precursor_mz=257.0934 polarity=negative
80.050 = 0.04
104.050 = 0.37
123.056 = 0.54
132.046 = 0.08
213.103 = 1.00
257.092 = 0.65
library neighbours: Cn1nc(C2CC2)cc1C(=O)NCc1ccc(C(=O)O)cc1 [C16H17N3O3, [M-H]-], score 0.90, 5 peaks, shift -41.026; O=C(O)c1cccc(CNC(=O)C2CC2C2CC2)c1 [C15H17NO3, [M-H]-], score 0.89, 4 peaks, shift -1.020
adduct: [M-H]-
candidate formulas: C14H14N2O3 (+0.9 ppm), C9H15ClN6O (+4.2 ppm), C11H21ClF2S (-5.3 ppm), C8H19ClN2O5 (+9.4 ppm); 25 CHNOPSFCl formulas within 10 ppm
formula: C14H14N2O3
fragments: 213.103 C13H13N2O-, 132.046 C8H6NO-, 123.056 C6H7N2O-, 104.050 C7H6N-, 80.050 C5H6N-
smiles: Cn1cccc1C(=O)NCc1cccc(C(=O)O)c1
instrument: Bruker timsTOF Pro 2
collision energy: 20/40/60 eV combined
ccs: 171.4
